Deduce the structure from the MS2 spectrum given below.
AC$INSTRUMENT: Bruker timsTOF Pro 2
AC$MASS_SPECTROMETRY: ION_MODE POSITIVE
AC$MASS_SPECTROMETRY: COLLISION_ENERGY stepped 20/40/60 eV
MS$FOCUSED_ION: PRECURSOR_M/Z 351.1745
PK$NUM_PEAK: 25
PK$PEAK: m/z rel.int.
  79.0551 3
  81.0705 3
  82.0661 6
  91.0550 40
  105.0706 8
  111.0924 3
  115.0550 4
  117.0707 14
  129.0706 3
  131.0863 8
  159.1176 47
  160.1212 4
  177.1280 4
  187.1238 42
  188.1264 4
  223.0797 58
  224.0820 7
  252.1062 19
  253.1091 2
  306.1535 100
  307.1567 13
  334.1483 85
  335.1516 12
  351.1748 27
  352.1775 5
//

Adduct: [M+H]+
Formula: C18H26N2O3S
Smiles: NC(=O)C1CCN(S(=O)(=O)c2ccc(C3CCCCC3)cc2)CC1
